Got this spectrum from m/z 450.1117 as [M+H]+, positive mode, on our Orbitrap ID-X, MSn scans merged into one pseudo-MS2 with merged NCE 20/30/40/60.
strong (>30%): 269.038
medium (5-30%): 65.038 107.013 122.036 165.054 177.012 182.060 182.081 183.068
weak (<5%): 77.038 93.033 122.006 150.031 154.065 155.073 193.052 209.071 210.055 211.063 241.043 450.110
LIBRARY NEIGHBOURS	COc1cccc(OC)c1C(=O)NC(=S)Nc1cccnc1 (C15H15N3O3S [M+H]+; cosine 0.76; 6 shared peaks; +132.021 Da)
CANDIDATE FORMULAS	C23H19N3O5S (-0.3 ppm), C16H29Cl2NO7S (+0.5 ppm), C20H23ClF3NO3S (+1.1 ppm), C24H12FN7O2 (+1.7 ppm); 144 CHNOPSFCl formulas within 5 ppm
FORMULA	C23H19N3O5S
FRAGMENTS	269.038 C14H9N2O2S+; 182.081 C9H12NO3+; 182.060 C12H8NO+; 177.012 C8H5N2OS+; 165.054 C9H9O3+; 150.031 C8H6O3+; 122.036 C7H6O2+; 65.038 C5H5+
SMILES	COc1cccc(OC)c1C(=O)NC(=S)Nc1ccc(-c2nc3ccccc3o2)c(O)c1
